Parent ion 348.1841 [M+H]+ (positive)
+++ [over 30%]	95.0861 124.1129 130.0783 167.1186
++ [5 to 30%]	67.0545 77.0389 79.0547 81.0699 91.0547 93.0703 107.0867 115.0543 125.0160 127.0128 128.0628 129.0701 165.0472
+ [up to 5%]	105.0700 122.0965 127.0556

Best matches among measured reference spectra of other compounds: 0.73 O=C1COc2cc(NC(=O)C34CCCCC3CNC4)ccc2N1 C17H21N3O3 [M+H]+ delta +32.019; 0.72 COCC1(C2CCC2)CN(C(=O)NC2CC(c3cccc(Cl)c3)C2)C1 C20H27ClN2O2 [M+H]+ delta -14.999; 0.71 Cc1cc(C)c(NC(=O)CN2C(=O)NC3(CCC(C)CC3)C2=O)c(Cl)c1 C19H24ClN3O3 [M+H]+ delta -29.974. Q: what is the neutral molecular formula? C19H26ClN3O. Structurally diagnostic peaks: 125.0160 = chlorobenzyl. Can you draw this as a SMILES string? O=C(NC1CC(c2ccccc2Cl)C1)NC1CCC2CNCC2C1. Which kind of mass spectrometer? Bruker timsTOF Pro 2. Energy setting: 60 eV. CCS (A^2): 192.7.
